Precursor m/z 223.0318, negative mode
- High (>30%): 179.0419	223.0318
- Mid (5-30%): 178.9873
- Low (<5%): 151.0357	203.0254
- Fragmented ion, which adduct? [M-H]-
- Possible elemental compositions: C5H7ClF2N6 (+0.9 ppm), C7H13ClN2O2S (+2.0 ppm), C10H6F2N2O2 (-2.9 ppm), C5H12N4O2S2 (-4.9 ppm); 7 CHNOPSFCl formulas within 5 ppm
- Predicted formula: C10H6F2N2O2
- Molecular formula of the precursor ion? C10H5F2N2O2-
- Please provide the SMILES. O=C(O)c1cn[nH]c1-c1c(F)cccc1F
- MS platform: Orbitrap ID-X
- Energy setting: NCE 20%
